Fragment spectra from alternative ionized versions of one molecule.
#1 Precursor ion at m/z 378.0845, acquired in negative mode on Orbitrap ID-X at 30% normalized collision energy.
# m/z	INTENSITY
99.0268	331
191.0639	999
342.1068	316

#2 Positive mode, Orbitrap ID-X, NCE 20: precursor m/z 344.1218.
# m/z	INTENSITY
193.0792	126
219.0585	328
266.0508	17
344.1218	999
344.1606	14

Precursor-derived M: 343.1151 from 378.0845 as [M+Cl]-; 343.1145 from 344.1218 as [M+H]+.
Deduce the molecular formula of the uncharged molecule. C18H18FN3OS
Main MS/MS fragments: from the [M+Cl]- precursor, 342.1068 C18H17FN3OS-
Any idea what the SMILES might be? Cc1ccc(NC(=O)c2sc(-n3cccc3)nc2C(C)C)cc1F
Best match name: N-(3-FLUORO-4-METHYLPHENYL)-4-(PROPAN-2-YL)-2-(1H-PYRROL-1-YL)-1,3-THIAZOLE-5-CARBOXAMIDE
